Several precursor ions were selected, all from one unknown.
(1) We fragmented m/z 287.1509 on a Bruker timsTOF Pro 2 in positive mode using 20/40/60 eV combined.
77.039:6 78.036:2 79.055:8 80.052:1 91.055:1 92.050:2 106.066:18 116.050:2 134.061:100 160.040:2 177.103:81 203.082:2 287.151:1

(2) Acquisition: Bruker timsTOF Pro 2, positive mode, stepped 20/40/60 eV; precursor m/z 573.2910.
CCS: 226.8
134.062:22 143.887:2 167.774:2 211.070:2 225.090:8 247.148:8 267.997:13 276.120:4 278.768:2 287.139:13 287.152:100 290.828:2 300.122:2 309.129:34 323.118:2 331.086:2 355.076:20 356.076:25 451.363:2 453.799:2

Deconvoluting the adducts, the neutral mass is 286.1436 from 287.1509 as [M+H]+; 286.1419 from 573.2910 as [2M+H]+.
1. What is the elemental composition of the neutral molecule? C15H18N4O2
2. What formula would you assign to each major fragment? from the [M+H]+ precursor, 177.103 C10H13N2O+, 134.061 C8H8NO+, 106.066 C7H8N+, 79.055 C6H7+, 77.039 C6H5+
3. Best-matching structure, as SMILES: CN(Cc1cccc(C(N)=O)c1)Cc1nnc(C2CC2)o1
